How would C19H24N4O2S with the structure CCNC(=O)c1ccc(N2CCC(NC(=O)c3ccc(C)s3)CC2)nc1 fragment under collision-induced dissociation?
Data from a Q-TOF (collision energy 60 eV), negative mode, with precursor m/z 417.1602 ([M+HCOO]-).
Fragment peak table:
202.098 70
159.092 9
119.060 2
105.048 4
97.012 100
